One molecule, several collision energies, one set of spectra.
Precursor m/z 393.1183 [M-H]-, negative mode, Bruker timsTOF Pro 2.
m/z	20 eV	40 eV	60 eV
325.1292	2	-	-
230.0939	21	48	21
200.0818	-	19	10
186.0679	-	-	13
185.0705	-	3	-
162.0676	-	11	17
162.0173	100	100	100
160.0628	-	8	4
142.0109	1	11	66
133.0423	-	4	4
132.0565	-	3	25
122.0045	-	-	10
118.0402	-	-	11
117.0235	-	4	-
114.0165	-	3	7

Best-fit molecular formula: C18H17F3N4O3. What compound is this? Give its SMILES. O=C(NCCOc1ncccc1C(F)(F)F)c1ccnc(NC(=O)C2CC2)c1. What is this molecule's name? 2-cyclopropaneamido-N-(2-{[3-(trifluoromethyl)pyridin-2-yl]oxy}ethyl)pyridine-4-carboxamide.
